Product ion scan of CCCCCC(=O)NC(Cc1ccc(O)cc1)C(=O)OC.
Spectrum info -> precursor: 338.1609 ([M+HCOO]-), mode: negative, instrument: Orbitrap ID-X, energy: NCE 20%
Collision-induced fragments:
44.998 (53, CHO2-), 154.087 (42, C8H12NO2-), 186.113 (100, C9H16NO3-), 292.155 (73, C16H22NO4-)
